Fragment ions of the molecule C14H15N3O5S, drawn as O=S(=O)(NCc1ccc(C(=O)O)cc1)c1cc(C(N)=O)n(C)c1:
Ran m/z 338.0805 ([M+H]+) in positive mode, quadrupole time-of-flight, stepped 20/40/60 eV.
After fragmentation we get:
major [> 30 %]: 104.0498 [C7H6N+] 132.0448 [C8H6NO+] 320.0709 [C14H14N3O4S+] 321.0551 [C14H13N2O5S+] | moderate [5–30 %]: 77.0390 [C6H5+] 171.0227 338.0811 [C14H16N3O5S+] | minor [≤ 5 %]: 105.0338 [C7H5O+] 107.0492 [C7H7O+] 124.0403 135.0446 [C8H7O2+] 139.0510 302.0608 [C14H12N3O3S+]
